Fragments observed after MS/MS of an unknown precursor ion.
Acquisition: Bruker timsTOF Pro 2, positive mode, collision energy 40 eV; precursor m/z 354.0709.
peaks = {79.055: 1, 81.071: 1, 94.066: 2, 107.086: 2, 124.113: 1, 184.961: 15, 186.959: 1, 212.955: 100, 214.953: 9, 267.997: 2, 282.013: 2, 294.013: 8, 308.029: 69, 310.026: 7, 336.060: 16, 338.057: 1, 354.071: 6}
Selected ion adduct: [M+H]+
From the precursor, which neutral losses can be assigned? H2O (water) to 336.060
Candidate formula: C16H20BrNO3
Name: 3-bromo-4-({3-hydroxy-2-methyl-8-azabicyclo[3.2.1]octan-8-yl}methyl)benzoic acid
Proposed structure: Brc1cc(C(=O)O)ccc1CN1C2CCC1C(C)C(O)C2
